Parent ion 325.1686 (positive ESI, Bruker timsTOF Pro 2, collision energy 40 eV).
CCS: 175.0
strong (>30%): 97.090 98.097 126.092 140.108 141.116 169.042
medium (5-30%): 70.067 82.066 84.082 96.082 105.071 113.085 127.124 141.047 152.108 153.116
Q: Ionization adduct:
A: [M+H]+
Q: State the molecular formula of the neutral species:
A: C17H25ClN2O2
Q: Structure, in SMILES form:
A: CNCC1CCCN(C(=O)C(C)Oc2cc(C)ccc2Cl)C1
